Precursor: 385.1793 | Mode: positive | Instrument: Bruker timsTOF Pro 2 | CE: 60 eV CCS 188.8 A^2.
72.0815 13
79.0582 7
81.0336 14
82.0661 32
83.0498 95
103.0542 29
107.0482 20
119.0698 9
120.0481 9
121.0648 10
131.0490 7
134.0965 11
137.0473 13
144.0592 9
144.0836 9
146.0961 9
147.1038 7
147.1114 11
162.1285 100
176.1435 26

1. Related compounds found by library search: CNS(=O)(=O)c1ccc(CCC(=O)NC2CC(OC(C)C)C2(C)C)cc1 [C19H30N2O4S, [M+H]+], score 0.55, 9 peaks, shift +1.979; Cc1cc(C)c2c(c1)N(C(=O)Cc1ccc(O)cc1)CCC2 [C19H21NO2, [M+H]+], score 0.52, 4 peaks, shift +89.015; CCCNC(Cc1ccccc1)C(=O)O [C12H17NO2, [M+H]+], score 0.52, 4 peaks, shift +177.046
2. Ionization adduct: [M+H]+
3. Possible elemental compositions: C18H28N2O5S (+0.3 ppm), C11H25F5N6OS (-2.7 ppm), C22H28N2S2 (+6.9 ppm); 88 CHNOPSFCl formulas within 10 ppm
4. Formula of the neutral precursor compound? C18H28N2O5S
5. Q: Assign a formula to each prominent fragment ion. 176.1435 C12H18N+; 162.1285 C11H16N+; 103.0542 C8H7+; 83.0498 C5H7O+; 82.0661 C5H8N+
6. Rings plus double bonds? 6
7. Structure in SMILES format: CCN(CC)S(=O)(=O)c1ccc(CCC(=O)NCC2(O)CCOC2)cc1
